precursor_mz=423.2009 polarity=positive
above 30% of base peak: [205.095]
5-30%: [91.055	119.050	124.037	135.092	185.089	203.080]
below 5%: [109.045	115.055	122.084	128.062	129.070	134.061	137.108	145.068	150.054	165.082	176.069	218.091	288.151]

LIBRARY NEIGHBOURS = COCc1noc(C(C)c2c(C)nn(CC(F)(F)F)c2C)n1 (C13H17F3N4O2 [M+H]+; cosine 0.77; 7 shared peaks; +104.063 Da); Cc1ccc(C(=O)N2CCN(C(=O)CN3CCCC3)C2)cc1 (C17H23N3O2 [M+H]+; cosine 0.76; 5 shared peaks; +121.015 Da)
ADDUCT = [M+H]+
FORMULA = C21H25F3N4O2
SMILES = c1(CNC(=O)C(C)c2c(C)nn(CC(F)(F)F)c2C)cccc(C(=O)NC2CC2)c1
NAME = N-cyclopropyl-3-({2-[3,5-dimethyl-1-(2,2,2-trifluoroethyl)-1H-pyrazol-4-yl]propanamido}methyl)benzamide
INSTRUMENT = Bruker timsTOF Pro 2
COLLISION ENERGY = 60 eV
CCS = 191.8
